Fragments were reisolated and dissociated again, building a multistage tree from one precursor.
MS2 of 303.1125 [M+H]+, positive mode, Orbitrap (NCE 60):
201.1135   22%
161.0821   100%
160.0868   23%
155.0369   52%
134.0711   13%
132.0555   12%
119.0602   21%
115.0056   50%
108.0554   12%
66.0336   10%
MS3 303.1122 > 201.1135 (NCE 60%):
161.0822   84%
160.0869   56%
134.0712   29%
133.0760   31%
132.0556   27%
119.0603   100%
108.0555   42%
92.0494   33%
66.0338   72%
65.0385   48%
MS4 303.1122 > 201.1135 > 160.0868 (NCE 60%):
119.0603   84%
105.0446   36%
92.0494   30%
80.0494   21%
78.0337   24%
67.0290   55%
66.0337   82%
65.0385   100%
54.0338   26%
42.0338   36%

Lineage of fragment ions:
C14H16ClN6+ -(C3H3ClN2)-> C11H13N4+ -(C2H3N)-> C9H10N3+
1. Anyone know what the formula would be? C14H15ClN6
2. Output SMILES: Cc1cc(N2CC(Cn3cc(Cl)cn3)C2)n2nccc2n1
